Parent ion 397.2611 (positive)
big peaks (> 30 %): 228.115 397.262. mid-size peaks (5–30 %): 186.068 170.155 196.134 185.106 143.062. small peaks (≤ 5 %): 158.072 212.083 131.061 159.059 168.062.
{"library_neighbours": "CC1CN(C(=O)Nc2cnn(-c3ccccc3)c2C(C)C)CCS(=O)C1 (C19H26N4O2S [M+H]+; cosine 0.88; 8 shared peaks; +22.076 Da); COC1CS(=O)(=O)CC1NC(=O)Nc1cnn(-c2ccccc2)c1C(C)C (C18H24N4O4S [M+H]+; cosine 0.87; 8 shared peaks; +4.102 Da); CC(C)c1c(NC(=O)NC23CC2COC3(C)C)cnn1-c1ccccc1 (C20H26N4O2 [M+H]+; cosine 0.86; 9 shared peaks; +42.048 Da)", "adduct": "[M+H]+", "neutral_mass": "396.2525", "formula": "C23H32N4O2", "fragments": "228.115 C13H14N3O+; 196.134 C11H18NO2+; 186.068 C10H8N3O+; 170.155 C10H20NO+; 143.062 C9H7N2+", "smiles": "CC(C)c1c(NC(=O)N2CCCC(C3CCCCO3)C2)cnn1-c1ccccc1", "instrument": "Bruker timsTOF Pro 2", "collision_energy": "stepped 20/40/60 eV", "ccs": "202.5"}
